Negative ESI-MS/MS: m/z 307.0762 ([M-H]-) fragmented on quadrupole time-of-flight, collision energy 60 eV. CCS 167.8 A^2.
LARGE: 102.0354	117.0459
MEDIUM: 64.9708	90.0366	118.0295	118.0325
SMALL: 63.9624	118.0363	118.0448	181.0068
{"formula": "C14H16N2O4S", "smiles": "N#Cc1ccccc1S(=O)(=O)N1CCCC1CCC(=O)O"}
